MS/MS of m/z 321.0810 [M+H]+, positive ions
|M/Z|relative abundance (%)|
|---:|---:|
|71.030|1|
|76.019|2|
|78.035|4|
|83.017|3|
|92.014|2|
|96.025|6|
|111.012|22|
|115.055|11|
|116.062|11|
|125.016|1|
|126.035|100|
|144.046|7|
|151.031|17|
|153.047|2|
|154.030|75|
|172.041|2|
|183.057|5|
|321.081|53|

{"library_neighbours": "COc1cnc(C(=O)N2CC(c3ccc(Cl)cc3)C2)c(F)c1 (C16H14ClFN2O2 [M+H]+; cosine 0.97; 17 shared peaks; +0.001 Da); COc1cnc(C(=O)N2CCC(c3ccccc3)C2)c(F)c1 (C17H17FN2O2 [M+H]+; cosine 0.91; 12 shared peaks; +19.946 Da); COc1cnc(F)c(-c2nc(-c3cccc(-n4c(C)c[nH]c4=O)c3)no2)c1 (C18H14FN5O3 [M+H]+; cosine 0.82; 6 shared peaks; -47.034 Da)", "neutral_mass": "320.0728", "candidate_formulas": "C16H14ClFN2O2 (+2.9 ppm), C13H20O5S2 (-4.7 ppm), C11H14F2N4O3S (-5.4 ppm), C13H12N4O6 (-6.1 ppm); 79 CHNOPSFCl formulas within 10 ppm", "formula": "C16H14ClFN2O2", "smiles": "COc1cnc(C(=O)N2CC(c3cccc(Cl)c3)C2)c(F)c1", "instrument": "Bruker timsTOF Pro 2", "collision_energy": "stepped 20/40/60 eV", "ccs": "173.3"}
